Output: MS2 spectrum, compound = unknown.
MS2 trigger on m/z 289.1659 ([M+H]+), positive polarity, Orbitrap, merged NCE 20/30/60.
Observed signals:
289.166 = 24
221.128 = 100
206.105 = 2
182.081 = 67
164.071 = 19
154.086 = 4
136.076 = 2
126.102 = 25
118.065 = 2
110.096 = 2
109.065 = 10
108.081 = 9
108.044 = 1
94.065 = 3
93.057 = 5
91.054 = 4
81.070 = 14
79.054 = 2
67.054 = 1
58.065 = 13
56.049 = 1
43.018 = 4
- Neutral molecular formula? C15H20N4O2
- SMILES: O=c1[nH]c(CC)c(C)cc1C(=O)N(C)CCn1cccn1
